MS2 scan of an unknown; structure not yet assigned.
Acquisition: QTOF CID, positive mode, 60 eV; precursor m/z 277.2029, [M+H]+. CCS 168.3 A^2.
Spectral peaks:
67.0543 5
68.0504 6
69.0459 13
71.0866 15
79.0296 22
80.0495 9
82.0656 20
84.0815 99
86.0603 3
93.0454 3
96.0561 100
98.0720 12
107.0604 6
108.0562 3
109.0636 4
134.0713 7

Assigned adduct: [M+H]+. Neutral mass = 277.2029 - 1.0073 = 276.1956 Da.
Filtering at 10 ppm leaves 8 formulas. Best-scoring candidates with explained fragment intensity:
C12H25FN4O2 -1.9 ppm, 54%
C15H24N4O +2.2 ppm, 100%
C13H29N2O2P -3.8 ppm, 87%
C8H21FN10 +7.8 ppm, 87%
Formula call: C15H24N4O | +2.2 ppm | RDBE 6
Candidate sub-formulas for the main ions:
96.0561 C4H6N3+, loss of C11H19NO
84.0815 C5H10N+, loss of C10H15N3O; tetrahydropyridinium (piperidine type)
82.0656 C5H8N+, loss of C10H17N3O
79.0296 C4H3N2+, loss of C11H22N2O
71.0866 C5H11+, loss of C10H14N4O
Bond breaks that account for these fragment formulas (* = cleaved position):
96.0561 *Nc1cnccn1
84.0815 *C1CCN(*)CC1
82.0656 *C1CCN(*)CC1
79.0296 *c1cnccn1
All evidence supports C15H24N4O with the connectivity CCC(CC)C(=O)N1CCC(Nc2cnccn2)CC1.
